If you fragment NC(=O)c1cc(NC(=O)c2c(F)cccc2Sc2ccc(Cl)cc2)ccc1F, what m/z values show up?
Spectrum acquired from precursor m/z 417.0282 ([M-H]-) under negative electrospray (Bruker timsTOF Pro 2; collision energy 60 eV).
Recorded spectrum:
big peaks (30-100%): 127.0021 [C6H4FS-],142.9723
mid-size peaks (5-30%): 136.0194,201.0176 [C12H6FS-],214.9720,234.9790 [C12H5ClFS-],236.9940
small peaks (0-5%): 216.9867
Collision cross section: 195.4
